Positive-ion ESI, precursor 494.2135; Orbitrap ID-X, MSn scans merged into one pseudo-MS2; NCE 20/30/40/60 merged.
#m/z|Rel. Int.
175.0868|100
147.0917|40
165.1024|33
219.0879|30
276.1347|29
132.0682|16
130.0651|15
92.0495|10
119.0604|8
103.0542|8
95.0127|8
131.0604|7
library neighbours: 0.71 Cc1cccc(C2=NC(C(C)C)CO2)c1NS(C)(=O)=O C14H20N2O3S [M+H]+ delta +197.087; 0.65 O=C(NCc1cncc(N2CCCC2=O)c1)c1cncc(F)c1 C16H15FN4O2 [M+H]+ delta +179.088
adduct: [M+H]+
candidate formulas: C21H39ClF3NO2S2 (-0.1 ppm), C14H33FN7O9P (+0.2 ppm), C14H33F2N9O4S2 (-0.6 ppm), C24H27N7O5 (-2.3 ppm), C23H34ClF2NO6 (+4.0 ppm); 123 CHNOPSFCl formulas within 5 ppm
formula: C24H27N7O5
fragments: 175.0868 C10H11N2O+, 165.1024 C9H13N2O+, 147.0917 C9H11N2+
smiles: COCCNc1cc(NC(=O)N2CCCc3cc(CN4CCOCC4=O)c(C=O)nc32)ncc1C#N
name: FGFR4-IN-1
